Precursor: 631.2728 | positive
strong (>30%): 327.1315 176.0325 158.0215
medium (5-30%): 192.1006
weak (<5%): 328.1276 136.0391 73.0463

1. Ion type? [2M+Na]+
2. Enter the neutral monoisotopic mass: 304.1423
3. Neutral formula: C16H20N2O4
4. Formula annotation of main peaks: 327.1315 C16H20N2NaO4+; 192.1006 C9H15NNaO2+; 176.0325 C7H7NNaO3+; 158.0215 C7H5NNaO2+
5. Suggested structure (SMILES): O=C(O)C1CC2CCCCC2N1C(=O)Cn1ccccc1=O
6. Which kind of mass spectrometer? Bruker timsTOF Pro 2
7. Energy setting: 60 eV
8. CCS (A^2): 233.7
